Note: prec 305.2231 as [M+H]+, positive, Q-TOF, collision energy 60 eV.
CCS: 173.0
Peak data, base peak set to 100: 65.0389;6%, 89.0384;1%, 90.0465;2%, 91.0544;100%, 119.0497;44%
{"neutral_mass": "304.2151", "formula": "C18H28N2O2", "groups": "amide; alcohol; tertiary amine; benzene ring; pyrrolidine", "smiles": "CC(C)C1(CO)CCN(Cc2cccc(C(=O)N(C)C)c2)C1"}
